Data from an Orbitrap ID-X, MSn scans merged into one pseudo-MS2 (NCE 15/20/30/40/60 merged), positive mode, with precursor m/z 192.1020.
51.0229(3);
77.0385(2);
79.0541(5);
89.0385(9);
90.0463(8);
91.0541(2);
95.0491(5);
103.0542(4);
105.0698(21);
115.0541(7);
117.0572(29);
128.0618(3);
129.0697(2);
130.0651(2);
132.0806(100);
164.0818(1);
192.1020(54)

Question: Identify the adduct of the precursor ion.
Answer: [M+H]+
Question: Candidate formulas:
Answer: C11H13NO2 (+0.5 ppm), C6H14ClN5 (+5.0 ppm)
Question: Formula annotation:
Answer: C11H13NO2
Question: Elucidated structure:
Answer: O=C(O)CC1NCCc2ccccc21
